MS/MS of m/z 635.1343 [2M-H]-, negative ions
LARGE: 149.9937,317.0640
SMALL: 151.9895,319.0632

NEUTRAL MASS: 318.0711
FORMULA: C10H12F2N6O2S
INSTRUMENT: Bruker timsTOF Pro 2
COLLISION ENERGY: 40 eV
CCS: 247.8
